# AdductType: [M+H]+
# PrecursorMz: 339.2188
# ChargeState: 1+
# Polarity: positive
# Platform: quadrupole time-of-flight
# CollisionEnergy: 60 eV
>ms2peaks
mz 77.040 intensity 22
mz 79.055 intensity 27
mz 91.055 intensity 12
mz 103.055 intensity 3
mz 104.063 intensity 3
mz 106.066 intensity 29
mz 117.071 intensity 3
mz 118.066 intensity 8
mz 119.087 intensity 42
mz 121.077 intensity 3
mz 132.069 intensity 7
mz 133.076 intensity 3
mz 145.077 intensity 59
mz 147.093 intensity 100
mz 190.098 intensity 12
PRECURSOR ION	C20H27N4O+
DIAGNOSTIC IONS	91.055 = benzyl/tropylium, 77.040 = phenyl
FORMULA	C20H26N4O
RDBE	10
GROUPS	urea, benzene ring, pyrimidine
SMILES	Cc1ncc2c(n1)CCCC2NC(=O)N(C)Cc1c(C)cccc1C
